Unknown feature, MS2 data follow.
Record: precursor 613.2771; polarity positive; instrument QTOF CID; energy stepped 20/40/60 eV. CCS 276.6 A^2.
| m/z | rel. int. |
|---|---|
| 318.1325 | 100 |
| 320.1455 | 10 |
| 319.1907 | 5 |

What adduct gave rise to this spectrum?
[2M+Na]+
What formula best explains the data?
C16H17N5O
Proposed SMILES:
COc1ccc(CNc2ncnc3nc(N)ccc23)cc1C
